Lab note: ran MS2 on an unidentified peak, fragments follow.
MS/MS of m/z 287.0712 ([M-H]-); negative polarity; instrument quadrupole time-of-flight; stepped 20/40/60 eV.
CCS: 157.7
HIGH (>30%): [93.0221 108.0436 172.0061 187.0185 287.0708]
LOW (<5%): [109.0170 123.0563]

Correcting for [M-H]-, the parent compound comes out at 287.0712 + 1.0073 = 288.0785 Da.
Elemental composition C11H16N2O5S (+1.7 ppm, RDBE 5), picked from 53 formulas within 10 ppm.
Sub-formulas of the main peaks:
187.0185 C6H7N2O3S-, loss of C5H8O2
172.0061 C6H6NO3S-, loss of C5H9NO2
108.0436 C6H6NO-, loss of C5H9NO4S
93.0221 C5H3NO-, loss of C6H12NO4S
Record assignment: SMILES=COc1cncc(S(=O)(=O)NC(C(=O)O)C(C)C)c1; formula=C11H16N2O5S
